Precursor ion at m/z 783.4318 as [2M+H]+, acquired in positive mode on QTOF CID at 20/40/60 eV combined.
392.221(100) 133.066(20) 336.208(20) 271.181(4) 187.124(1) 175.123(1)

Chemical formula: C21H25N7O
What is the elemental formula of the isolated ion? C42H51N14O2+
Fragmentation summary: 392.221 C21H26N7O+; 133.066 C9H9O+
What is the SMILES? Cc1ccc(C(=O)NCC23CCCC2CN(c2ccc4nnnn4n2)C3)c(C)c1
